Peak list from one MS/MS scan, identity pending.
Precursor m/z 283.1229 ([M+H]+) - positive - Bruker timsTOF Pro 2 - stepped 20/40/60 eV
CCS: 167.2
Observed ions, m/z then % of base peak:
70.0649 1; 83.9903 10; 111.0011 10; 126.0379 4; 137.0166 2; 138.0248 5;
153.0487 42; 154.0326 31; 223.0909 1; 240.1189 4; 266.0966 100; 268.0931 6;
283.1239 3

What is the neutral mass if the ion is [M+H]+? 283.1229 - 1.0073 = 282.1156 Da.
Mass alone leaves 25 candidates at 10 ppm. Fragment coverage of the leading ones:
C12H18N4O2S +2.0 ppm, 97%
C11H20ClFN2O3 +3.5 ppm, 75%
C10H20FN2O4P +4.1 ppm, 75%
C9H16F2N4O4 +5.9 ppm, 94%
C12H18N4O2S accounts for m/z 240.1189 as C11H18N3OS+, something the runner-up C9H16F2N4O4 cannot do.
Best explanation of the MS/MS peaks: C12H18N4O2S (+2.0 ppm, RDBE 6).
Sub-formulas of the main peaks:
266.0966 C12H16N3O2S+, loss of ammonia (H3N)
240.1189 C11H18N3OS+, loss of isocyanic acid (CHNO)
154.0326 C7H8NOS+, loss of C5H11N3O
153.0487 C7H9N2S+, loss of C5H10N2O2
138.0248 C6H6N2S+, loss of C6H13N2O2
126.0379 C6H8NS+, loss of C6H11N3O2
111.0011 C4H3N2S+, loss of C8H16N2O2
83.9903 C3H2NS+, loss of C9H17N3O2
Record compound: N-(1-carbamoylpyrrolidin-3-yl)-2-(propan-2-yl)-1,3-thiazole-4-carboxamide [C12H18N4O2S] CC(C)c1nc(C(=O)NC2CCN(C(N)=O)C2)cs1
